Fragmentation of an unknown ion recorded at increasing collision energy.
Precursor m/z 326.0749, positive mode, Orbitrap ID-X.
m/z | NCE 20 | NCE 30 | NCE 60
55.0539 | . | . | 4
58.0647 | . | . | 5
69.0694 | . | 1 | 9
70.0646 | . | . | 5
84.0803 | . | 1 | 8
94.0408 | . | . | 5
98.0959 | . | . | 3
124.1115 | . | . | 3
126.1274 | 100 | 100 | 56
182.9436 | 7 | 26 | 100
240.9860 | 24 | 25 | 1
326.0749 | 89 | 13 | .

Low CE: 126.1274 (C8H16N+) most intense. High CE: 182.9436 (C7H4BrO+) most intense.
Adduct	[M+H]+
Fragments	240.9860 C10H10BrO2+, 182.9436 C7H4BrO+, 126.1274 C8H16N+
Formula	C15H20BrNO2
Smiles	CC(CN1CCCCC1)OC(=O)c1ccccc1Br
